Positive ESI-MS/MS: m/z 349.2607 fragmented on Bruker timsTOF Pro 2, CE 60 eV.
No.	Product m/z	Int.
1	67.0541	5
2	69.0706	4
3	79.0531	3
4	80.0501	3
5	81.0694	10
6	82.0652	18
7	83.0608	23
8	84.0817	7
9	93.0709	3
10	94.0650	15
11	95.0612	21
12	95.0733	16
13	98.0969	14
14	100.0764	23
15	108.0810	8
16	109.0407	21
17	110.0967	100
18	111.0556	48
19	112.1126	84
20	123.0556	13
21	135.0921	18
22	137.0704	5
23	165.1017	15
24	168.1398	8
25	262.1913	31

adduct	[M+H]+
formula	C19H32N4O2
smiles	Cn1nccc1C1OCCC1CN1CCC(CN2CCOCC2)CC1
